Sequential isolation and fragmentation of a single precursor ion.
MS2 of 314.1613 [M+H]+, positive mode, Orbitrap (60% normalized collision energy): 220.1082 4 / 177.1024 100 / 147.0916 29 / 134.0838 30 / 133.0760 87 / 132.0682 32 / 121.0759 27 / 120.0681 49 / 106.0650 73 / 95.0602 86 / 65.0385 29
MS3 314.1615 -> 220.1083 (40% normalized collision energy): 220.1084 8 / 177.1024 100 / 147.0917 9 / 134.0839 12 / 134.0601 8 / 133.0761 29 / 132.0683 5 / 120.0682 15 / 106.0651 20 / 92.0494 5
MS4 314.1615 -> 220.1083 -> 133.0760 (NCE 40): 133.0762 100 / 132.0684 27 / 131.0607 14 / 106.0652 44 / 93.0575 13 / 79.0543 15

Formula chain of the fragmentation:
C16H20N5O2+ -(C5H6N2)-> C11H14N3O2+ -(C3H5NO2)-> C8H9N2+
formula: C16H19N5O2
smiles: Cc1cc(C(=O)NCc2cccc(N3CCOCC3)n2)cnn1
